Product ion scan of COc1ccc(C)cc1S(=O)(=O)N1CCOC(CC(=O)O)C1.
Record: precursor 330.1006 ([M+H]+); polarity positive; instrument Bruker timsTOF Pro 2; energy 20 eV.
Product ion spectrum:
mz,intensity
100.0398,81
110.0605,999
153.0372,117
169.0318,172
185.0271,392
206.1181,78
270.0799,193
312.0907,65
